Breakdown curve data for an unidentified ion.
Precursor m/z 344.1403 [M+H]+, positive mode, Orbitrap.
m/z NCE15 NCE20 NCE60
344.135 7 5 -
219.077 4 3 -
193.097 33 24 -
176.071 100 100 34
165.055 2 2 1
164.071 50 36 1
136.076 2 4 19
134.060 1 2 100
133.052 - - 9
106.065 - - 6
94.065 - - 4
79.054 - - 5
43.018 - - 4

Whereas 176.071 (C10H10NO2+) is the most intense fragment under gentle conditions, 134.060 (C8H8NO+) prevails under harsh ones.
Formula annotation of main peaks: 193.097 C10H13N2O2+; 176.071 C10H10NO2+; 164.071 C9H10NO2+; 136.076 C8H10NO+; 134.060 C8H8NO+
Which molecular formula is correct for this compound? C18H18FN3O3
SMILES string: Cc1noc(C)c1-c1ccc(CNC(=O)NCc2ccc(F)cc2)o1
